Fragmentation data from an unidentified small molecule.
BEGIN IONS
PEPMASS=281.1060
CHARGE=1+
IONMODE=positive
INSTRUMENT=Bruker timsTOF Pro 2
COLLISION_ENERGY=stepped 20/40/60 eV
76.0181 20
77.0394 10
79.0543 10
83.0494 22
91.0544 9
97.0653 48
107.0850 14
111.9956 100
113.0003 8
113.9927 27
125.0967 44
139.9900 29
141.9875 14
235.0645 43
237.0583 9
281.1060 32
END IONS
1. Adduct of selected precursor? [M+H]+
2. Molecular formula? C14H17ClN2O2
3. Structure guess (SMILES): CC(=O)Nc1cc(Cl)ccc1C(=O)N1CCCCC1
4. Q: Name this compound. N-[5-chloro-2-(piperidine-1-carbonyl)phenyl]acetamide
